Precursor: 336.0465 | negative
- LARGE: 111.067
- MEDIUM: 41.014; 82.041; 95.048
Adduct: [M-H]-
Formula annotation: C13H16BrN5O
Proposed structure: Cc1nc(CNC(=O)NC(C)c2ccc(Br)cc2)n[nH]1
Which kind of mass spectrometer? Orbitrap ID-X
Energy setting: 60% (normalized)
